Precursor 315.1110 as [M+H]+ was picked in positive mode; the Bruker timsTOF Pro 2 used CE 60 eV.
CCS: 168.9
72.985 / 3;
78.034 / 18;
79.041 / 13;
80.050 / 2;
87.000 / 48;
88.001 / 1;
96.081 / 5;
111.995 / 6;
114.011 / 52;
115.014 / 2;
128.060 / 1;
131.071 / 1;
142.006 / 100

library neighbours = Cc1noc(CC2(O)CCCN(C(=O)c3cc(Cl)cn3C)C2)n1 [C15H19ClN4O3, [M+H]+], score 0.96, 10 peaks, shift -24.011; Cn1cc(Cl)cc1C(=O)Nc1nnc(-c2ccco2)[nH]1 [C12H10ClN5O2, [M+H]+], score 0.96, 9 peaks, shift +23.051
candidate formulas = C14H19ClN2O4 (+1.2 ppm), C12H15FN4O5 (+3.4 ppm), C10H23N2O5PS (-8.9 ppm); 54 CHNOPSFCl formulas within 10 ppm
formula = C14H19ClN2O4
fragments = 142.006 C6H5ClNO+, 114.011 C5H5ClN+, 111.995 C5H3ClN+, 96.081 C6H10N+, 78.034 C5H4N+
smiles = COCC1(C(=O)O)CCCN(C(=O)c2cc(Cl)cn2C)C1
